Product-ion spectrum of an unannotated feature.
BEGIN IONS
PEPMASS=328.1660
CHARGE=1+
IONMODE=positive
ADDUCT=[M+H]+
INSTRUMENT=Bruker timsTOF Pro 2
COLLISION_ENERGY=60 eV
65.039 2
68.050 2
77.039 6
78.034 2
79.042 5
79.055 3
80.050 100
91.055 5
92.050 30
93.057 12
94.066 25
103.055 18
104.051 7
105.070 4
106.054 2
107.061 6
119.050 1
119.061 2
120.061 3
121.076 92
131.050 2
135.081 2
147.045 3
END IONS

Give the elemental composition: C18H21N3O3
Which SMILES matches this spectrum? COc1cccc2c1OCC(NC(=O)N(C)Cc1ccncc1)C2
